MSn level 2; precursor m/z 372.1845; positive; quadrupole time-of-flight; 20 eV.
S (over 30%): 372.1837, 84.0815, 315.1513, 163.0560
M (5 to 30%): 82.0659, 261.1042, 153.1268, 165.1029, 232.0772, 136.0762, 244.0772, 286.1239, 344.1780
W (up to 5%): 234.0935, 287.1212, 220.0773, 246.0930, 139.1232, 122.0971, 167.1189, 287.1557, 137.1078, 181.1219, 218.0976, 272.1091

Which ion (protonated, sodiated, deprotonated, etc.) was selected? [M+H]+. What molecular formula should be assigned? C19H22FN5O2. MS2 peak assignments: 163.0560 C10H8FO+; 84.0815 C5H10N+; 82.0659 C5H8N+. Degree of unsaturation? 11. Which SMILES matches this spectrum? Cc1c(CNC(=O)c2nnn(C3CCNCC3)c2C)oc2ccc(F)cc12.
